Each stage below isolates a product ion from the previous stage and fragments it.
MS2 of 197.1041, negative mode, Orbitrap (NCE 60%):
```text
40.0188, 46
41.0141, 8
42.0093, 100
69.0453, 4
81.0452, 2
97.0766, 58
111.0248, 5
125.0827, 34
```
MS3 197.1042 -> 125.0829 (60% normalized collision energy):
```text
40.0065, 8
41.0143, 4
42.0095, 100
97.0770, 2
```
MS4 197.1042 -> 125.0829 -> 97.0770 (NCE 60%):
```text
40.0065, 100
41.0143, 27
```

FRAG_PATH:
C8H13N4O2- -(C3H4O2)-> C5H9N4- -(N2)-> C5H9N2-
Ionization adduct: [M-H]-. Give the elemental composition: C8H14N4O2. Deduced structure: CC(C(=O)O)n1nnnc1C(C)(C)C.
